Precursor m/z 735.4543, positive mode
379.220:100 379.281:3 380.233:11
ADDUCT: [2M+Na]+
FORMULA: C19H28N6O
PRECURSOR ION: C38H56N12NaO2+
FRAGMENTS: 379.220 C19H28N6NaO+
RDBE: 9
INSTRUMENT: Bruker timsTOF Pro 2
COLLISION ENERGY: 20 eV
CCS: 277.0
